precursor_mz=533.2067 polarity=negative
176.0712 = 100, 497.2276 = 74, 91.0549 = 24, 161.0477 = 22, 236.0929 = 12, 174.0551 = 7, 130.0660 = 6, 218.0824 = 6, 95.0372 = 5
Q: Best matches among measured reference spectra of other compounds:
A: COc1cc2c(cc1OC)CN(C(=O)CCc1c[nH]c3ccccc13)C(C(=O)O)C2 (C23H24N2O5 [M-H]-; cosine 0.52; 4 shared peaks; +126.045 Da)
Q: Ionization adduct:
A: [M+Cl]-
Q: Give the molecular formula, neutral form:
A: C27H34N2O7
Q: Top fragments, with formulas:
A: 497.2276 C27H33N2O7-; 176.0712 C10H10NO2-; 91.0549 C7H7-
Q: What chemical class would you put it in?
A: Amino acids, peptides, and analogues
Q: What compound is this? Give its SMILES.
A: CCOC(=O)C(CCc1ccccc1)NC(C)C(=O)N1Cc2cc(OC)c(OC)cc2CC1C(=O)O
Q: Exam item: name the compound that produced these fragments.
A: Moexipril
Q: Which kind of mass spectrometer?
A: Orbitrap ID-X
Q: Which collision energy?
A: stepped or merged NCE 15/20/60
